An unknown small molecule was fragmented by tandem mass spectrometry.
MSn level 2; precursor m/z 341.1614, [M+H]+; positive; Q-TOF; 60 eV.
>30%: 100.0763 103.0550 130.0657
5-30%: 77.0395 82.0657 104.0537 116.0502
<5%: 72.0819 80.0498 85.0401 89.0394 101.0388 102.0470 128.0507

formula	C18H20N4O3
smiles	Cc1noc(C2C(C)OCCN2C(=O)CCc2ccc(C#N)cc2)n1
